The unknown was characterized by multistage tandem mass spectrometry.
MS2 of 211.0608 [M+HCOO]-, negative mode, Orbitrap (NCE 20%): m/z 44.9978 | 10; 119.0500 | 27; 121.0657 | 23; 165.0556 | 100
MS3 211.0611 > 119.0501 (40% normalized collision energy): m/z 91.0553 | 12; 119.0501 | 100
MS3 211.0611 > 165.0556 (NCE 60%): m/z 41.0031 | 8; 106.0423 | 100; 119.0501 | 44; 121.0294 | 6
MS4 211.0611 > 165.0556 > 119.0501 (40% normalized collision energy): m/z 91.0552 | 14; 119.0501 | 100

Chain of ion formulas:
C10H11O5- -(C2H4O4)-> C8H7O-
C10H11O5- -(CH2O2)-> C9H9O3- -(CH2O2)-> C8H7O-
Formula: C9H10O3
Smiles: O=C(O)CCc1cccc(O)c1
